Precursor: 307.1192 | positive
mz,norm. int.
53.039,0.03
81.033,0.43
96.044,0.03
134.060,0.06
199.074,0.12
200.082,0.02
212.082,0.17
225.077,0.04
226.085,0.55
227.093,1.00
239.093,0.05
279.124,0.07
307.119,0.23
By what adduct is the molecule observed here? [M+H]+
Determine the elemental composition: C17H14N4O2
Which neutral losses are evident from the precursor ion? CO (carbon monoxide) to 279.124
rdbe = 13
SMILES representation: Oc1ccc(-c2cnc3ccc(NCc4ccco4)nn23)cc1
Name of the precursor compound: IRAK inhibitor 2
MS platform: Orbitrap ID-X
CE: NCE 45%
